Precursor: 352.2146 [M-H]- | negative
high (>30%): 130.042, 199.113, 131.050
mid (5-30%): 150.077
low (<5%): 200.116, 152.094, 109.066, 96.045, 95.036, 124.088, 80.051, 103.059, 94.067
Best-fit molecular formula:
C20H27N5O
Output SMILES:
c1(C(C(=O)N2CCC(c3nn[nH]n3)CC2)C2CCCC2)ccccc1C
Instrument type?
Bruker timsTOF Pro 2
Energy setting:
60 eV
Collision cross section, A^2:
196.8
